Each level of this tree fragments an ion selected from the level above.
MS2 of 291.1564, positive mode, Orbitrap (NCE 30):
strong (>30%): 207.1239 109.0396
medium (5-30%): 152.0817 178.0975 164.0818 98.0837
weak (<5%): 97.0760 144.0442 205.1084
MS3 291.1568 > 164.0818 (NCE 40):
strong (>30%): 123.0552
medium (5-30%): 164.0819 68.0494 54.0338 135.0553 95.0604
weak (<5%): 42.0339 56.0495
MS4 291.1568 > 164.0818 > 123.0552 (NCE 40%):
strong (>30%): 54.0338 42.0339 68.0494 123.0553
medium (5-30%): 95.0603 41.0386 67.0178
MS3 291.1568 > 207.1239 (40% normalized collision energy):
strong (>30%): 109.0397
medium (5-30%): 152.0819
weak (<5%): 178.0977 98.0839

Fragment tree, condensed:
C13H19N6O2+ -(C5H9N3O)-> C8H10N3O+ -(C2H3N)-> C6H7N2O+
C13H19N6O2+ -(C3H4N2O)-> C10H15N4O+
- Ionization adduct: [M+H]+
- Write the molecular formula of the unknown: C13H18N6O2
- Proposed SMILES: Cc1nc(CN2CCN(C(=O)c3ccnn3C)CC2)no1
